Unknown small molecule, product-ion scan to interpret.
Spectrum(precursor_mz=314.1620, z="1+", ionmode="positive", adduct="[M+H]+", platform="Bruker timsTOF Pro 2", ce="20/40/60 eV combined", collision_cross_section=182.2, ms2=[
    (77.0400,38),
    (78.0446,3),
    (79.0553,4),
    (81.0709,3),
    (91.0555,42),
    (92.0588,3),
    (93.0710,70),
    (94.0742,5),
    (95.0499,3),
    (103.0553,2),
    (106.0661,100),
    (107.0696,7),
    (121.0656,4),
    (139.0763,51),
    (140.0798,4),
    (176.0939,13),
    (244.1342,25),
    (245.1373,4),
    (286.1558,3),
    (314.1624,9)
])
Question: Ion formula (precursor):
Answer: C16H20N5O2+
Question: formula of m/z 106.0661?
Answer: C7H8N+
Question: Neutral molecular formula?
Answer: C16H19N5O2
Question: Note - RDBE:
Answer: 10
Question: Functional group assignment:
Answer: amide; benzene ring
Question: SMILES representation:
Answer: O=C(Nc1ccc(Cc2nnn[nH]2)cc1)C1CC12CCOCC2
